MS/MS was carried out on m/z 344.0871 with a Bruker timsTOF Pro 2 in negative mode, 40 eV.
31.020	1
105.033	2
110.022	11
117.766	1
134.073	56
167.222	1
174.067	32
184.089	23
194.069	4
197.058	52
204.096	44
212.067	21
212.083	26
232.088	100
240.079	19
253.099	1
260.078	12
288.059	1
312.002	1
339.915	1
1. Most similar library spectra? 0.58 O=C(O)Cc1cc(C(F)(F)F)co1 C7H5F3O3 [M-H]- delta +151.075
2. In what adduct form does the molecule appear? [M-H]-
3. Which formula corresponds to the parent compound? C14H14F3N3O4
4. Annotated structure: Cc1nn(C)c(C)c1C(NC(=O)c1cc(C(=O)O)co1)C(F)(F)F
